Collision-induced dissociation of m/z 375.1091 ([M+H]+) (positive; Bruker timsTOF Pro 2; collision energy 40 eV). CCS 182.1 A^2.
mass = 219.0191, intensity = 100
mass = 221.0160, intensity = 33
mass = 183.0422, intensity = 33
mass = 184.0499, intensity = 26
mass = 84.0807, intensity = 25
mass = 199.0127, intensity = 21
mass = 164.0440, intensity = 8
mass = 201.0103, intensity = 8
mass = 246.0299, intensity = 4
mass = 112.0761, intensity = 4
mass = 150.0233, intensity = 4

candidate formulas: C17H18ClF3N2O2 (+2.5 ppm), C11H19F5O8 (+4.9 ppm), C12H21ClF2N4O3S (+7.3 ppm); 140 CHNOPSFCl formulas within 10 ppm
formula: C17H18ClF3N2O2
precursor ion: C17H19ClF3N2O2+
smiles: O=C1NCCCCC1NC(=O)C1(c2cc(C(F)(F)F)ccc2Cl)CC1
name: 1-[2-chloro-5-(trifluoromethyl)phenyl]-N-(2-oxoazepan-3-yl)cyclopropane-1-carboxamide
